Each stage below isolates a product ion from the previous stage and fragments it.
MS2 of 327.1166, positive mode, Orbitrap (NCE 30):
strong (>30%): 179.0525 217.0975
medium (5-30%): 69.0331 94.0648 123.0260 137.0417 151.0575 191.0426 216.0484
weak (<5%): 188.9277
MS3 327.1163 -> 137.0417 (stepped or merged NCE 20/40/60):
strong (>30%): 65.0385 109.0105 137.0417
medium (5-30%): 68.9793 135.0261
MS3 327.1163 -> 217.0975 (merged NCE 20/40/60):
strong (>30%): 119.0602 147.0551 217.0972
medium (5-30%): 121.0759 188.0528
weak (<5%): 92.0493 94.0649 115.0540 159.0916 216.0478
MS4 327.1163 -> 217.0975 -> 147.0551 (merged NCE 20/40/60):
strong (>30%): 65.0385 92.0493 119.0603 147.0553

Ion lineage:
C18H19N2O2S+ -(C10H10N2O2)-> C8H9S+
C18H19N2O2S+ -(C6H6S)-> C12H13N2O2+ -(C4H6O)-> C8H7N2O+
Q: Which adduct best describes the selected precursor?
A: [M+H]+
Q: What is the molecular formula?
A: C18H18N2O2S
Q: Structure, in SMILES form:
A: O=C1CN(C(=O)CCCSc2ccccc2)c2ccccc2N1
